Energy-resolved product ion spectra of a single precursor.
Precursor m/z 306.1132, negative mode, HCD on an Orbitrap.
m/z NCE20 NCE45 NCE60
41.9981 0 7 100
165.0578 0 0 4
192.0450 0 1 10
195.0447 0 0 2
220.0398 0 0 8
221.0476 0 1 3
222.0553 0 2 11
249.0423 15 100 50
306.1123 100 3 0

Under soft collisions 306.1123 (C19H16NO3-) leads; under hard collisions 41.9981 (CNO-) leads.
1. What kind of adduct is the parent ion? [M-H]-
2. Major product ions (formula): 249.0423 C15H7NO3-; 222.0553 C14H8NO2-; 192.0450 C13H6NO-; 41.9981 CNO-
3. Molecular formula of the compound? C19H17NO3
4. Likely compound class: Benzenoids > Phenanthrenes and derivatives > Phenanthraquinones
5. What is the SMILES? CC(C)(C)C(=O)Nc1ccc2c(c1)C(=O)C(=O)c1ccccc1-2
